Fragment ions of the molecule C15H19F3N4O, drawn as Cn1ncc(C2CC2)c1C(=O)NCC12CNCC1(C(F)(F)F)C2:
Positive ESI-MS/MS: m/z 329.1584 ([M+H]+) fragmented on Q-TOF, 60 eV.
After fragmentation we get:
77.039|19 = C6H5+
80.050|73 = C5H6N+
92.050|11
93.045|18 = C5H5N2+
93.058|28
94.066|100 = C6H8N+
95.029|15
97.045|13
105.045|73 = C6H5N2+
115.036|20 = C6H5F2+
116.032|8
121.076|45 = C7H9N2+
123.056|11 = C6H7N2O+
161.045|14
162.053|17 = C7H7F3N+
164.069|24 = C7H9F3N+
